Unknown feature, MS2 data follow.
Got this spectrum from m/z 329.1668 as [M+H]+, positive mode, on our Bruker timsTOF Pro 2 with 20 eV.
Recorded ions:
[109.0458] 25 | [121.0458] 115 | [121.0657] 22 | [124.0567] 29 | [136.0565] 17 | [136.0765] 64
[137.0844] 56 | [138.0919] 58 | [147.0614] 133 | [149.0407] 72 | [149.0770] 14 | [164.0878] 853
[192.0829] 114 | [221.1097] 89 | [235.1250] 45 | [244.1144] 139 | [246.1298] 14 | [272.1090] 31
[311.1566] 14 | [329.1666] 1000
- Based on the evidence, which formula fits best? C19H21FN2O2
- Annotated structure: C1CC1NC(=O)C(c1ccc(F)cc1)N1CCCc2occc2C1
